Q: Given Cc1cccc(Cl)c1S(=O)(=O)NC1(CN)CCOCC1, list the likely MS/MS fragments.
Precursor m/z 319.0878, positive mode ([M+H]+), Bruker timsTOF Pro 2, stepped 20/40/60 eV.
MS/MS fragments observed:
peaks = [
    (319.088,4),
    (114.092,100),
    (97.066,89),
    (96.082,5),
    (84.082,3),
    (81.059,2),
    (79.055,11),
    (77.040,6),
    (69.071,4),
    (67.055,10)
]
Ion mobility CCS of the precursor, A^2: 169.1
